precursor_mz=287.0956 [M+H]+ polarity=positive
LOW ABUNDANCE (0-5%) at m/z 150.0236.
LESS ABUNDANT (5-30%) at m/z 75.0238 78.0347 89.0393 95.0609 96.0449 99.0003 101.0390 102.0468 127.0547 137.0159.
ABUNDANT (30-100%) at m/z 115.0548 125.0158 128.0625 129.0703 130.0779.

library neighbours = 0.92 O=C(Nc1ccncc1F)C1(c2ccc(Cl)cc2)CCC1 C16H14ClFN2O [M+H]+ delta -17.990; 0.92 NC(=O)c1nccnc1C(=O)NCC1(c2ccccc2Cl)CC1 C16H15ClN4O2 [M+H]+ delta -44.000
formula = C16H15ClN2O
smiles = O=C(Nc1ccncc1)C1(c2ccccc2Cl)CCC1
instrument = Bruker timsTOF Pro 2
collision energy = 60 eV
ccs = 167.3
